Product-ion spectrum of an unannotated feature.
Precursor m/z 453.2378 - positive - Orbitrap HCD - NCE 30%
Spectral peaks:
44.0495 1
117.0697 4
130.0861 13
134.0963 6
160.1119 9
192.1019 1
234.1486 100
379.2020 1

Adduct [M+H]+ -> M = 453.2378 - 1.0073 = 452.2305 Da
Got 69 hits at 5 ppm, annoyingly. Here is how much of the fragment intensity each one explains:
C16H30F2N8O5 -0.4 ppm, 100%
C21H33ClN6O3 +0.6 ppm, 100%
C20H33N6O4P +1.0 ppm, 100%
C26H32N2O5 -1.3 ppm, 100%
C19H29FN8O4 +2.1 ppm, 100%
Equal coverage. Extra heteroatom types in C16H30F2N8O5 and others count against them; C26H32N2O5 stands (-1.3 ppm, RDBE 12).
Key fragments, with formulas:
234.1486 C14H20NO2+, loss of C12H13NO3
160.1119 C11H14N+, loss of C15H19NO5
134.0963 C9H12N+, loss of C17H21NO5
130.0861 C6H12NO2+, loss of C20H21NO3
117.0697 C9H9+, loss of C17H24N2O5
Fragment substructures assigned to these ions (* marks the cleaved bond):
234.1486 *C(C)NC(CCc1ccccc1)C(=O)OCC
160.1119 *C(C)NC(*)CCc1ccccc1
134.0963 *NC(*)CCc1ccccc1
117.0697 *C1Cc2ccccc2C1
The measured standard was Delapril (C26H32N2O5), SMILES CCOC(=O)C(CCc1ccccc1)NC(C)C(=O)N(CC(=O)O)C1Cc2ccccc2C1.
Class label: Peptidomimetics / Peptoid-peptide hybrids
